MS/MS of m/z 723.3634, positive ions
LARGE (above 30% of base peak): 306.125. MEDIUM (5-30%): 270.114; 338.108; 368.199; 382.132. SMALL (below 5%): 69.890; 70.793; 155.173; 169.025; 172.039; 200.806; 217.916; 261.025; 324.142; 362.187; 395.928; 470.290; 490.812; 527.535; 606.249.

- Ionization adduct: [2M+H]+
- what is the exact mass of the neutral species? 361.1790
- Which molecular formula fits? C22H23N3O2
- Can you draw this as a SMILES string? CC(C)(C)N1CCN(C(=O)c2cc3ccccc3c(=O)[nH]2)c2ccccc21
- Molecule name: 3-(4-tert-butyl-1,2,3,4-tetrahydroquinoxaline-1-carbonyl)-1,2-dihydroisoquinolin-1-one
- Instrument: Bruker timsTOF Pro 2
- Which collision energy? 40 eV
- CCS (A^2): 275.5
